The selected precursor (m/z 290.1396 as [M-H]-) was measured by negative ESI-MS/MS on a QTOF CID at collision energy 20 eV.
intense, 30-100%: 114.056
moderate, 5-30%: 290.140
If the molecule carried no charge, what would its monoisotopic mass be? 291.1471
MolecularFormula: C16H21NO4
Double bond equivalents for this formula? 7
Which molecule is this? 1-{2-[2-(propan-2-yloxy)phenyl]acetyl}pyrrolidine-2-carboxylic acid
Write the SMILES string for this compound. CC(C)Oc1ccccc1CC(=O)N1CCCC1C(=O)O
